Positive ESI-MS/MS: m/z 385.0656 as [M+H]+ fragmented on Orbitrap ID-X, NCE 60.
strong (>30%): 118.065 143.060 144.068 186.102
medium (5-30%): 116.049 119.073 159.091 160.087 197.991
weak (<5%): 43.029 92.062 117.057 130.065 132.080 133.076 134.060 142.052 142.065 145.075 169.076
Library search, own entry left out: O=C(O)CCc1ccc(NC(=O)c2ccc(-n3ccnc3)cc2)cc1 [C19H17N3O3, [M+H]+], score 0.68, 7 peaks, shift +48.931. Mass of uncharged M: 384.0586. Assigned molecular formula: C18H17BrN4O. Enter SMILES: c1[nH]c2ccccc2c1C=NNC(=O)C(C)Nc1ccc(Br)cc1.
